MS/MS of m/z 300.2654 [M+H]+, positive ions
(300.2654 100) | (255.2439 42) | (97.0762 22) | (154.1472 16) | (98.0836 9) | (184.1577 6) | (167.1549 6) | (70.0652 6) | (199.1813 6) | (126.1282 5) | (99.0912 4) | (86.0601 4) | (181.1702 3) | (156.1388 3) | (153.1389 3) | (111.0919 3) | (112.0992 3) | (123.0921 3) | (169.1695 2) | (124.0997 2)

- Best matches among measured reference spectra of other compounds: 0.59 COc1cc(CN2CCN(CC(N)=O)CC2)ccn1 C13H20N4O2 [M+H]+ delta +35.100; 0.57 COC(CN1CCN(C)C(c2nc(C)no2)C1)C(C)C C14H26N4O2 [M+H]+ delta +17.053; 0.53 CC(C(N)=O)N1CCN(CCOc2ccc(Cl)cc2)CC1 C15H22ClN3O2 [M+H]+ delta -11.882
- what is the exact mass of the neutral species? 299.2573
- Elemental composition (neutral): C16H33N3O2
- Formula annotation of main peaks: 255.2439 C15H31N2O+; 184.1577 C10H20N2O+; 154.1472 C9H18N2+; 98.0836 C5H10N2+; 97.0762 C5H9N2+
- Candidate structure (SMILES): CCCCC(C(N)=O)N1CCN(CC(O)C(C)(C)C)CC1
- MS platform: Bruker timsTOF Pro 2
- Collision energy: stepped 20/40/60 eV
- CCS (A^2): 180.3
